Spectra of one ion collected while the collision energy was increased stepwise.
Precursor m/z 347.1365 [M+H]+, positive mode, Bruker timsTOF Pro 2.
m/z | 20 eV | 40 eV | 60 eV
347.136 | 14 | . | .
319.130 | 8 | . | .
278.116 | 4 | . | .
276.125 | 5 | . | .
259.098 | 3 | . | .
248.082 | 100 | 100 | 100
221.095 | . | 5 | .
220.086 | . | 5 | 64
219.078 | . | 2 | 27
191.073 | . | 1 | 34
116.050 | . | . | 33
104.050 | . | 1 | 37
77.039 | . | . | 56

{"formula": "C17H14N8O", "smiles": "O=C(NCc1nnn[nH]1)c1cn(-c2ccccc2)nc1-c1cccnc1"}
